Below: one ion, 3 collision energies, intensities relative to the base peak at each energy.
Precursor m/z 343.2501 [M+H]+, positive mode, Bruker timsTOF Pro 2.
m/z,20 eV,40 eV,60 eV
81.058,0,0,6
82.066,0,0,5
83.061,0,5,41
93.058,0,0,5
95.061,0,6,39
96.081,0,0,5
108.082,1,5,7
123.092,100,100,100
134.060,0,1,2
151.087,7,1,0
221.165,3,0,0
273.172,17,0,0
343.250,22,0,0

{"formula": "C20H30N4O", "smiles": "Cc1c(NC(C)C(C)C)cccc1C(=O)NC(C)(C)c1cnn(C)c1"}
